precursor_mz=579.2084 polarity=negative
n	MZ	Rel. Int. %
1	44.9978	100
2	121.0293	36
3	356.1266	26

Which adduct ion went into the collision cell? [M+HCOO]-
Formula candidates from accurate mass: C27H34O11 (+0.2 ppm), C17H32F2N6O11 (+0.9 ppm), C18H31ClF4N8O4 (+1.7 ppm); 218 CHNOPSFCl formulas within 5 ppm
Suggest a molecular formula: C27H34O11
Biosynthetic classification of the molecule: Shikimates and Phenylpropanoids > Lignans
Structure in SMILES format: COc1ccc(C2OCC3C(c4ccc(OC5OC(CO)C(O)C(O)C5O)c(OC)c4)OCC23)cc1OC
Name: Phillyrin
Instrument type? Orbitrap ID-X
CE: NCE 60
